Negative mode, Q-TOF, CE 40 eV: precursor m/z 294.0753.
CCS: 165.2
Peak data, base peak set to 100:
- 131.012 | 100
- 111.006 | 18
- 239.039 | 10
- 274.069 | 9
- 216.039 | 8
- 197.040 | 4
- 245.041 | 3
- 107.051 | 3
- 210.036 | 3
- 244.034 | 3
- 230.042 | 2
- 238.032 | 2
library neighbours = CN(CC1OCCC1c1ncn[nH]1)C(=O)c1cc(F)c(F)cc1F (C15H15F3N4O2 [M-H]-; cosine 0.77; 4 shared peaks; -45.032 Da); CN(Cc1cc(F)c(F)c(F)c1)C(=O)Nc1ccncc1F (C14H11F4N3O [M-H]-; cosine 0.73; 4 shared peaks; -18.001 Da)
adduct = [M-H]-
formula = C15H12F3NO2
rdbe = 9
smiles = c1c(O)cccc1CN(C)C(=O)c1ccc(F)c(F)c1F
